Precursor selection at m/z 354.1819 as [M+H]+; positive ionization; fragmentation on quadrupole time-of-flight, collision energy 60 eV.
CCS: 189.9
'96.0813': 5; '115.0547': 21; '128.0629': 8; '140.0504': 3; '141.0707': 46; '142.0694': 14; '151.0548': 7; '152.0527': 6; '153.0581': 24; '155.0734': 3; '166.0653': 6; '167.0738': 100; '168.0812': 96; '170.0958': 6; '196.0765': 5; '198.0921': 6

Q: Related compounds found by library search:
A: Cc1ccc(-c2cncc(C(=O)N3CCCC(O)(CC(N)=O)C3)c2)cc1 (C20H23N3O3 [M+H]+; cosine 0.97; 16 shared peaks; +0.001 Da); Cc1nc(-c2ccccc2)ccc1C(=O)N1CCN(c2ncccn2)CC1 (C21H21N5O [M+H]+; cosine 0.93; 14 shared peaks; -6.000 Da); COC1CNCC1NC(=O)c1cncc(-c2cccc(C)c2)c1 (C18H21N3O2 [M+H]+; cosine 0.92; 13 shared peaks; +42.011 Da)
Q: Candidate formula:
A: C20H23N3O3
Q: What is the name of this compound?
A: 2-{3-hydroxy-1-[5-(3-methylphenyl)pyridine-3-carbonyl]piperidin-3-yl}acetamide
Q: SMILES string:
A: c1ccc(C)cc1-c1cncc(C(=O)N2CCCC(O)(CC(N)=O)C2)c1
